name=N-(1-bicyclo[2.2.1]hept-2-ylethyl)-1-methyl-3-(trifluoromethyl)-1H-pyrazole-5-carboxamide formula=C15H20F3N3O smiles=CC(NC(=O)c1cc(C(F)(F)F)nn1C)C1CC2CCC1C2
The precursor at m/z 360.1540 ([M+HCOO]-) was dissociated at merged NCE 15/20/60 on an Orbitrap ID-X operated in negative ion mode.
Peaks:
314.1485 999
149.0326 261
129.0263 21
79.0295 293
68.9952 208
64.0061 47
44.9977 170
